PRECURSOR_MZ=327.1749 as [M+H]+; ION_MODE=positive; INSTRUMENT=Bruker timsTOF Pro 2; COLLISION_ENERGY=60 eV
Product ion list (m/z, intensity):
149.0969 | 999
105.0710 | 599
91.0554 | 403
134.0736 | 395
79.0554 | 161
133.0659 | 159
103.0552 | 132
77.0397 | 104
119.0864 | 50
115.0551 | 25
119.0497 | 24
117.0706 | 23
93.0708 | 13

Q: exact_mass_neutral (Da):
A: 326.1664
Q: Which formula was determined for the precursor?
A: C16H27N2O3S+
Q: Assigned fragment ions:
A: 149.0969 C10H13O+; 134.0736 C9H10O+; 133.0659 C9H9O+; 119.0864 C9H11+; 105.0710 C8H9+; 103.0552 C8H7+; 91.0554 C7H7+; 77.0397 C6H5+
Q: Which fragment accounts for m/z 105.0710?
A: C8H9+
Q: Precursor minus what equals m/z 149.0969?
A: C6H14N2O2S
Q: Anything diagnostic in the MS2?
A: 91.0554 = benzyl/tropylium, 77.0397 = phenyl
Q: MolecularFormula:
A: C16H26N2O3S
Q: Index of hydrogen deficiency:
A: 5
Q: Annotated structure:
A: CCNS(=O)(=O)C1CCN(Cc2cc(C)c(OC)c(C)c2)C1
